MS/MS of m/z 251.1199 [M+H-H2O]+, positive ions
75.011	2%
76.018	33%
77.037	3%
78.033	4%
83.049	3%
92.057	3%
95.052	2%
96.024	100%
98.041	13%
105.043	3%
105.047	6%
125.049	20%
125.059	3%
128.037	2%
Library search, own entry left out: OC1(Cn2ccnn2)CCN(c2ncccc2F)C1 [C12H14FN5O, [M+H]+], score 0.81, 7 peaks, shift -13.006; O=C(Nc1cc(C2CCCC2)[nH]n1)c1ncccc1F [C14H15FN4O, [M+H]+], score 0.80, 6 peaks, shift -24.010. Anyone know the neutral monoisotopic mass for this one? 268.1223. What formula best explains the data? C13H17FN2O3. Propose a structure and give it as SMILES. O=C(O)C(CNc1ncccc1F)C1CCOCC1. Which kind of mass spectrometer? Bruker timsTOF Pro 2. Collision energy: 60 eV. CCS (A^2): 150.8.
